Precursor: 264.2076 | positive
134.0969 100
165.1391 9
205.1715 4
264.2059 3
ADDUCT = [M+H]+
NEUTRAL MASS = 263.1998
FORMULA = C15H25N3O
RDBE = 5
SMILES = CCCC(N)C(=O)N(C)Cc1cccc(N(C)C)c1
INSTRUMENT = Bruker timsTOF Pro 2
COLLISION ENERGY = 20 eV
CCS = 167.2
